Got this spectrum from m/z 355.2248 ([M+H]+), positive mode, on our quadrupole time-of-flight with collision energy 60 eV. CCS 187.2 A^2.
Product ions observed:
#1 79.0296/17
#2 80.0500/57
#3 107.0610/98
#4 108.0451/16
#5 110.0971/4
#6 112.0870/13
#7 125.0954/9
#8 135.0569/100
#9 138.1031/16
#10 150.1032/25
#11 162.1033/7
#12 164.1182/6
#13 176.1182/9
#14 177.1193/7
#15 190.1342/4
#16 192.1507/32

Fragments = 192.1507 C11H18N3+, 150.1032 C8H12N3+, 138.1031 C7H12N3+, 135.0569 C7H7N2O+, 108.0451 C6H6NO+, 107.0610 C6H7N2+, 80.0500 C5H6N+, 79.0296 C4H3N2+
Formula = C19H26N6O
Rdbe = 10
Smiles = n1c(C(C)C)n[nH]c1C1CN(C(=O)c2cncnc2CC)CC1C1CC1
Name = 5-[(3R,4R)-3-cyclopropyl-4-[3-(propan-2-yl)-1H-1,2,4-triazol-5-yl]pyrrolidine-1-carbonyl]-4-ethylpyrimidine
